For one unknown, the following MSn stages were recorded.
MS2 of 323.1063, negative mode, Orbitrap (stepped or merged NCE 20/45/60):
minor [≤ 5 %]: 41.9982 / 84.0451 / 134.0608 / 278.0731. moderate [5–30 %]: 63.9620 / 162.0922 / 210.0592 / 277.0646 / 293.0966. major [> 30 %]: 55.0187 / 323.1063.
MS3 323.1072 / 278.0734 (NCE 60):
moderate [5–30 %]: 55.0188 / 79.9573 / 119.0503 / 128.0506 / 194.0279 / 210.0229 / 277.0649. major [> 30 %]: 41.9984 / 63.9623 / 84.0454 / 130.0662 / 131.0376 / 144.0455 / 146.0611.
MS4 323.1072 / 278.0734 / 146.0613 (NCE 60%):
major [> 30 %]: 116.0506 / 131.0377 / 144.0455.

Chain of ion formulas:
C15H19N2O4S-, minus C2H5O gives C13H14N2O3S-
adduct	[M-H]-
formula	C15H20N2O4S
smiles	CN1CCCc2ccc(S(=O)(=O)NC(=O)C3(C)COC3)cc21
